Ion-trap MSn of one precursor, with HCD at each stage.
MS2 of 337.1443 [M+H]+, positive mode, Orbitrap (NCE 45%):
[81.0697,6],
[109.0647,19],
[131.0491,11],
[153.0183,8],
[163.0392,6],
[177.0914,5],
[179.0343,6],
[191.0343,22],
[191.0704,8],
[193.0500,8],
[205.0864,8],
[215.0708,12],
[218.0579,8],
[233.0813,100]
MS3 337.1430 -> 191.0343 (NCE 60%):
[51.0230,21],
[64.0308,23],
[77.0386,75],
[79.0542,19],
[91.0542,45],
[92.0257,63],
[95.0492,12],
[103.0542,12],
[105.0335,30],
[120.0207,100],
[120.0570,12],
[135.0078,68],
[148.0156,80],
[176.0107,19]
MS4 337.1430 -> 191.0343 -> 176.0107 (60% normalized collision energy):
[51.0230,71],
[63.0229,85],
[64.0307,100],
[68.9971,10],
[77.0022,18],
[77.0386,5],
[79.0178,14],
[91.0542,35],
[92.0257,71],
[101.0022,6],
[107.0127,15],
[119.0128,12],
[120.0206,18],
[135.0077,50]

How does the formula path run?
C21H21O4+ -(C11H14)-> C10H7O4+ -(CH3)-> C9H4O4+
formula: C21H20O4
class: Flavonoids / Pyranoflavonoids
smiles: C1(C)(C)C2Oc3cc(OC)c4c(c3C21)OC(c1ccccc1)CC4=O
